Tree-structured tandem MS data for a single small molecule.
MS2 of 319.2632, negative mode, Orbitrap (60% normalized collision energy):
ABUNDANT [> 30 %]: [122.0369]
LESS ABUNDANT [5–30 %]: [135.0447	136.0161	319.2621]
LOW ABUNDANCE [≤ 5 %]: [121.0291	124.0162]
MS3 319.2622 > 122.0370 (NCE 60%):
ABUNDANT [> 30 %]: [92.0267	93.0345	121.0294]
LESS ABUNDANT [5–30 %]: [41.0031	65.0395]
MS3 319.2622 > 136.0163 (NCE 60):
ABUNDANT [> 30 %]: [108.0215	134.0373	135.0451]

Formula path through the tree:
C21H35O2- -(C14H29)-> C7H6O2-
Which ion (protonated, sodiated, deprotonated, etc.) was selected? [M-H]-. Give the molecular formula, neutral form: C21H36O2. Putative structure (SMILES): CCCCCCCCCCCCCCCc1cccc(O)c1O. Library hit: 3-Pentadecylcatechol. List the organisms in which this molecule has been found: Gluta usitata.
